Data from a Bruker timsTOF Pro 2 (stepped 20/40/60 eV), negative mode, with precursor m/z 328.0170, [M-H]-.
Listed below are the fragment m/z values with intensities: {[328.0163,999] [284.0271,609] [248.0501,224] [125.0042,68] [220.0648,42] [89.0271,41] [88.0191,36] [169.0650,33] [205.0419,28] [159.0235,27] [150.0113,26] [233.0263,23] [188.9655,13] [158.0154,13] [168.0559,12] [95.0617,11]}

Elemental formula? C12H12ClN3O4S
Resolved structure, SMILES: Cc1nc(S(=O)(=O)Nc2ccc(C(=O)O)c(Cl)c2)cn1C
